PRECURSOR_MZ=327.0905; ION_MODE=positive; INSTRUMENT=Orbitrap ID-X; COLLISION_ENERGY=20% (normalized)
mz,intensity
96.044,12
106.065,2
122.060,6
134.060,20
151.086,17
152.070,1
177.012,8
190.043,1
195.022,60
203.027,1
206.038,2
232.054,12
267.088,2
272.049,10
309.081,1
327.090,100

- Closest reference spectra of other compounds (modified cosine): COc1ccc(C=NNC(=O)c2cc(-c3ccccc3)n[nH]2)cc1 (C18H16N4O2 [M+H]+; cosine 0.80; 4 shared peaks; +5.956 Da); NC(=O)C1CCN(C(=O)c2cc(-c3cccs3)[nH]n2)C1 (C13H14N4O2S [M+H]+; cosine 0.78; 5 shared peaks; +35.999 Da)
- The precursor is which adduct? [M+H]+
- Monoisotopic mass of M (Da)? 326.0837
- What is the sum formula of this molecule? C16H14N4O2S
- formula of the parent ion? C16H15N4O2S+
- Peak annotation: 232.054 C11H10N3OS+; 177.012 C8H5N2OS+; 151.086 C8H11N2O+; 134.060 C8H8NO+; 122.060 C7H8NO+; 96.044 C5H6NO+
- Precursor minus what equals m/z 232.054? C5H5NO
- What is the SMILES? O=C(c1cc(-c2cccs2)[nH]n1)N1CC(Oc2cccnc2)C1
